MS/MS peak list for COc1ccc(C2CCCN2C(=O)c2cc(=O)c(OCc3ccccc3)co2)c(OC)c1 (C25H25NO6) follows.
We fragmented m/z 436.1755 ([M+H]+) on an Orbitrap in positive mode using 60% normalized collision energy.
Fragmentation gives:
m/z: 65.0382 Int.: 33, m/z: 68.9967 Int.: 110, m/z: 70.0648 Int.: 22 (C4H8N+), m/z: 91.0538 Int.: 999 (C7H7+), m/z: 139.0021 Int.: 211 (C6H3O4+)
